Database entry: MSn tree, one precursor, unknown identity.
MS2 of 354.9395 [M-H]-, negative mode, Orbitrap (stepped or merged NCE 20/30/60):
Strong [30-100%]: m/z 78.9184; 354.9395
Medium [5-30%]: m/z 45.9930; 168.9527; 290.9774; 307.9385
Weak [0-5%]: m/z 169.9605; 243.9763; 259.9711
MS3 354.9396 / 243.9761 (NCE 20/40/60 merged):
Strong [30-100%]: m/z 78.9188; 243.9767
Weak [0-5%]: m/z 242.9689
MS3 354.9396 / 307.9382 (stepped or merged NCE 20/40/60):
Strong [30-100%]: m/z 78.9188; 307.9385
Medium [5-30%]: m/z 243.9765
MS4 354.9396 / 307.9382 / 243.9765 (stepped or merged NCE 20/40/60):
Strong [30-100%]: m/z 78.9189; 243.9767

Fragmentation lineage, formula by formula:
C12H8BrN2O4S-, minus HNO2 gives C12H7BrNO2S-
formula: C12H9BrN2O4S
smiles: O=[N+]([O-])c1ccccc1S(=O)(=O)Nc1ccc(Br)cc1
